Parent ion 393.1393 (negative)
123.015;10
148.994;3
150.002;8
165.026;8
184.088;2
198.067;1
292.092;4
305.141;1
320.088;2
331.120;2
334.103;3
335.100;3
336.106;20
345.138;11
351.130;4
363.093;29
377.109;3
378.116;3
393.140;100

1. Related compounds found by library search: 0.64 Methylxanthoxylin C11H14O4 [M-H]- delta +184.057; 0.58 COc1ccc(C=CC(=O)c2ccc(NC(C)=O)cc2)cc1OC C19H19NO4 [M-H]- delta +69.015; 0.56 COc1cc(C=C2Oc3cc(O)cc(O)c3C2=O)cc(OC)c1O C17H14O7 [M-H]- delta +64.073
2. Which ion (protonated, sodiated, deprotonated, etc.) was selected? [M-H]-
3. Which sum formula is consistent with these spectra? C21H22N4O2S
4. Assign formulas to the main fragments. 363.093 C19H15N4O2S-; 351.130 C19H19N4OS-; 292.092 C17H14N3S-
5. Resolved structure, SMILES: CSc1cc(C(=O)Nc2cc(-c3ccccc3C)nn2C)ccc1NC(C)=O
6. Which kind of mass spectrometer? Bruker timsTOF Pro 2
7. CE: 20/40/60 eV combined
8. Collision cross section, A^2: 206.8
